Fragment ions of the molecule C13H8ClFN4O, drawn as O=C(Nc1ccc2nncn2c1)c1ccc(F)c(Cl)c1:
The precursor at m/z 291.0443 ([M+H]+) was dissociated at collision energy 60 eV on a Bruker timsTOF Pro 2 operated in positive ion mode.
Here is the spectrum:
74.016 (5); 80.038 (8); 81.046 (12); 82.030 (5); 82.041 (3); 107.025 (2); 107.048 (15); 108.056 (17); 108.984 (23) "C6H2Cl+"; 109.040 (4); 128.991 (100) "C6H3ClF+"; 134.060 (4); 135.067 (4) "C6H7N4+"; 156.986 (28) "C7H3ClFO+"; 156.997 (21); 157.994 (3)
